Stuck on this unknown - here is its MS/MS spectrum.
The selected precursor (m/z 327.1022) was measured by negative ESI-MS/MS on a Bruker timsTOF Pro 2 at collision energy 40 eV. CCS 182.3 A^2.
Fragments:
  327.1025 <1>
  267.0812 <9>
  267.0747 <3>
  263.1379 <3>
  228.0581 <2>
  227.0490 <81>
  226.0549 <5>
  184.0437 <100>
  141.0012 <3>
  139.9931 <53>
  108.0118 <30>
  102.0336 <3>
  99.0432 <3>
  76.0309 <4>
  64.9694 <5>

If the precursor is [M-H]-, then M = 327.1022 + 1.0073 = 328.1095 Da.
The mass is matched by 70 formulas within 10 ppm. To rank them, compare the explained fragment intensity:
C14H20N2O5S +0.6 ppm, 98%
C12H22F2N2O2S2 +1.2 ppm, 98%
C12H14F2N6O3 -0.2 ppm, 80%
C15H13FN6O2 +3.3 ppm, 79%
Rather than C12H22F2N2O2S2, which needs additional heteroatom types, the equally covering C14H20N2O5S is selected (+0.6 ppm, RDBE 6).
Fragment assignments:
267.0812 C12H15N2O3S-, loss of acetic acid (C2H4O2)
227.0490 C9H11N2O3S-, loss of C5H8O2
226.0549 C10H12NO3S-, loss of C4H7NO2
184.0437 C8H10NO2S-, loss of C6H9NO3
139.9931 C6H4O2S-, loss of C8H15N2O3
108.0118 C2H6NO2S-, loss of C12H13NO3
64.9694 HO2S-, loss of C14H18N2O3
The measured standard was 3-{[4-(dimethylsulfamoyl)phenyl]formamido}-3-methylbutanoic acid (C14H20N2O5S), SMILES c1cc(S(=O)(=O)N(C)C)ccc1C(=O)NC(C)(C)CC(=O)O.
